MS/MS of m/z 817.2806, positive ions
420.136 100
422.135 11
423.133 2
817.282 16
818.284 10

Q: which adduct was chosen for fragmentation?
[2M+Na]+
Elemental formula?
C21H23N3O3S
MS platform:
Bruker timsTOF Pro 2
CE:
20 eV
Collision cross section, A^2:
281.3
